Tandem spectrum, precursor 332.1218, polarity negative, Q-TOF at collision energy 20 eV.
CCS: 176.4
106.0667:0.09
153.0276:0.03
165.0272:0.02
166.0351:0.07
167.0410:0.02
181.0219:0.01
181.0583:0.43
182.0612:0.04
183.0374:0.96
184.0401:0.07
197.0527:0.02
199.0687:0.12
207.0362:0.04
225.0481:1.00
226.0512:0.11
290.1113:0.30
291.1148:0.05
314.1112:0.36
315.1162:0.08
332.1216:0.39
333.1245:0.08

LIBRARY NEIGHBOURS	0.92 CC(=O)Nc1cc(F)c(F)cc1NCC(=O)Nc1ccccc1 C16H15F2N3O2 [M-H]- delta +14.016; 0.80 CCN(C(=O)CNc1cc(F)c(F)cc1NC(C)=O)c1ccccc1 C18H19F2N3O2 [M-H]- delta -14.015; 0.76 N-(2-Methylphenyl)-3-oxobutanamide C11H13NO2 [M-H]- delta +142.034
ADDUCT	[M-H]-
FORMULA	C17H17F2N3O2
RDBE	10
SMILES	CC(=O)Nc1cc(F)c(F)cc1NCC(=O)Nc1ccc(C)cc1
NAME	2-[(2-acetamido-4,5-difluorophenyl)amino]-N-(4-methylphenyl)acetamide
